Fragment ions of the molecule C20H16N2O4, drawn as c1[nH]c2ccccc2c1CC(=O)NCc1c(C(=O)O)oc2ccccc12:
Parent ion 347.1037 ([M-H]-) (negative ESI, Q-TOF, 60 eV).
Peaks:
117.035(1.00) [C8H5O-]
119.051(0.23) [C8H7O-]
130.066(0.18) [C9H8N-]
128.051(0.18) [C9H6N-]
116.050(0.05) [C8H6N-]
93.035(0.02)
